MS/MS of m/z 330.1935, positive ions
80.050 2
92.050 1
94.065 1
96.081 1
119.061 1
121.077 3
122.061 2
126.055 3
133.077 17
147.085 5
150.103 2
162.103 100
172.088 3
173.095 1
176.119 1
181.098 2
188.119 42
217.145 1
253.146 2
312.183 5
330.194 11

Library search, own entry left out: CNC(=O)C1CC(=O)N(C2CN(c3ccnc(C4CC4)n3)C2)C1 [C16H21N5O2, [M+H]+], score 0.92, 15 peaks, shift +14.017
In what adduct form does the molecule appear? [M+H]+
What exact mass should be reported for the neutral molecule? 329.1852
Which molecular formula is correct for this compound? C17H23N5O2
What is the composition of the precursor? C17H24N5O2+
What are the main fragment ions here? 188.119 C11H14N3+; 162.103 C9H12N3+; 133.077 C8H9N2+
Precursor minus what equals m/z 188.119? C6H10N2O2
Elucidated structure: CNC(=O)C1CC(=O)N(C2CN(c3cc(C)nc(C4CC4)n3)C2)C1
MS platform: Bruker timsTOF Pro 2
Collision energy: 40 eV
Collision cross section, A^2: 183.3
